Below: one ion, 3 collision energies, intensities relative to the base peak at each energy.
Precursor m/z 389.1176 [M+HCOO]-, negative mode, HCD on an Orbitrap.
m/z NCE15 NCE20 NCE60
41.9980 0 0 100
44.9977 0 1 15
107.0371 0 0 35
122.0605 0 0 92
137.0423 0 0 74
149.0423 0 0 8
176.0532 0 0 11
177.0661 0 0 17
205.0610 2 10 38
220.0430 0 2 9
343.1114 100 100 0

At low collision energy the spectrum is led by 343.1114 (C18H19N2O3S-); at high energy, 41.9980 (CNO-) takes over.
fragments	343.1114 C18H19N2O3S-, 205.0610 C10H9N2O3-, 177.0661 C9H9N2O2-, 176.0532 C10H10NS-, 137.0423 C8H9S-, 122.0605 C7H8NO-, 107.0371 C6H5NO-, 41.9980 CNO-
formula	C18H20N2O3S
smiles	COc1cccc(NC(=O)CNC(=O)c2cc3c(s2)CCCC3)c1
